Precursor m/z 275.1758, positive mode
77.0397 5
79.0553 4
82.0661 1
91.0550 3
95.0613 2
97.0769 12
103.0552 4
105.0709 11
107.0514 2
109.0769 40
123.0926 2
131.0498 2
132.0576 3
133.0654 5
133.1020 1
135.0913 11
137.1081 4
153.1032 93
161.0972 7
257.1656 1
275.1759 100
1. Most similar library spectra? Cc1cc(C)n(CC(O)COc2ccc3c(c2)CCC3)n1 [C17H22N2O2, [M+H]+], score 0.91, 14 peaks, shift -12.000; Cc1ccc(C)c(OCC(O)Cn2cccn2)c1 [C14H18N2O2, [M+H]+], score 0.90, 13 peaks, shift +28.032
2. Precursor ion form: [M+H]+
3. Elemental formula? C16H22N2O2
4. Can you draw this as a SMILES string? CCc1cccc(OCC(O)Cn2nc(C)cc2C)c1
5. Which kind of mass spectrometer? Bruker timsTOF Pro 2
6. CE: stepped 20/40/60 eV
7. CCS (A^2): 168.2
